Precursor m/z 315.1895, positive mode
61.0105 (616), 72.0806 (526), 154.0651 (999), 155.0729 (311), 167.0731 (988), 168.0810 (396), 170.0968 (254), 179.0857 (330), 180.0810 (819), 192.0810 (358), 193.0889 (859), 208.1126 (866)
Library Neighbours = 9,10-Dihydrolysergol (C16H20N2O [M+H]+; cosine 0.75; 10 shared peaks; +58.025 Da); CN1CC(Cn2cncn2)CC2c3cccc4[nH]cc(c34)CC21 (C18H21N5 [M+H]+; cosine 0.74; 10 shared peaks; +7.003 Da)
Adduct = [M+H]+
Candidate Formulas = C19H26N2S (+1.8 ppm), C18H28ClFO (+3.0 ppm), C17H28FO2P (+3.6 ppm); 12 CHNOPSFCl formulas within 5 ppm
Formula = C19H26N2S
Fragments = 208.1126 C15H14N+, 193.0889 C14H11N+, 180.0810 C13H10N+, 168.0810 C12H10N+, 167.0731 C12H9N+, 154.0651 C11H8N+, 72.0806 C4H10N+, 61.0105 C2H5S+
Class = Indoloquinolines
Smiles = CCCN1CC(CSC)CC2c3cccc4[nH]cc(c34)CC21
Name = pergolide
Instrument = Orbitrap ID-X
Collision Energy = 60% (normalized)
